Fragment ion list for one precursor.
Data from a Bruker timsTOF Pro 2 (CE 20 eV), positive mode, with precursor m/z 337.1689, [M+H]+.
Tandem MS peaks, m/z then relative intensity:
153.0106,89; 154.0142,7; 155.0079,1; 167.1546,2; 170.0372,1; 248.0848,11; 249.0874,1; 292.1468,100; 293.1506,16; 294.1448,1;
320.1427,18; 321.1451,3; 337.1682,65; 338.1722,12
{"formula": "C18H25ClN2O2", "smiles": "Cc1ccc(C(=O)N2CCCC(CC(C)(C)C(N)=O)C2)c(Cl)c1", "name": "3-[1-(2-chloro-4-methylbenzoyl)piperidin-3-yl]-2,2-dimethylpropanamide"}
